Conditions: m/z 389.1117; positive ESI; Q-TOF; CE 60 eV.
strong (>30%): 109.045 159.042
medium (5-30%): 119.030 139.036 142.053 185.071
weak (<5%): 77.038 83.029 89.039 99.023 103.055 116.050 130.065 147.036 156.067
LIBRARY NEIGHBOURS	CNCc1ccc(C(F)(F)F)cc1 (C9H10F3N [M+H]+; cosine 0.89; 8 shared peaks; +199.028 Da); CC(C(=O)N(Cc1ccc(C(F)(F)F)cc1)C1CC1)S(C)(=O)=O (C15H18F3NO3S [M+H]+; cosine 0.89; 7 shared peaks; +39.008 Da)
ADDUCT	[M+H]+
CANDIDATE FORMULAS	C20H15F3N2O3 (+2.4 ppm), C17H16N4O7 (+6.5 ppm), C15H13F5N6O (-6.9 ppm); 169 CHNOPSFCl formulas within 10 ppm
FORMULA	C20H15F3N2O3
SMILES	n1(-c2ccccc2)nc(C(=O)OCc2ccccc2C(F)(F)F)c(=O)cc1C
